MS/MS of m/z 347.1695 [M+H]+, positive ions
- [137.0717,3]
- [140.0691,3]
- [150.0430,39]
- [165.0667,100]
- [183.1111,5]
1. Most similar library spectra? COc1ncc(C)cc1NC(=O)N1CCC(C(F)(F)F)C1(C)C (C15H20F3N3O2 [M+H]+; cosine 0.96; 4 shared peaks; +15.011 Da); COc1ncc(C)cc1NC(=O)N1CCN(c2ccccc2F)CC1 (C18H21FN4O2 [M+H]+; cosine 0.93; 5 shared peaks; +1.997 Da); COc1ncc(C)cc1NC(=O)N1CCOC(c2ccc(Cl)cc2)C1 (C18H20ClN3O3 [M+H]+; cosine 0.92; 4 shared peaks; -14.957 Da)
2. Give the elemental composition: C15H21F3N4O2
3. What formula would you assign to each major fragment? 183.1111 C7H14F3N2+; 165.0667 C8H9N2O2+; 150.0430 C7H6N2O2+
4. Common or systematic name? N-(2-methoxy-5-methylpyridin-3-yl)-4-(1,1,1-trifluoropropan-2-yl)piperazine-1-carboxamide
5. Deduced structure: C1CN(C(C)C(F)(F)F)CCN1C(=O)Nc1cc(C)cnc1OC
6. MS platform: Bruker timsTOF Pro 2
7. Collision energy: 40 eV
8. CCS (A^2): 186.0
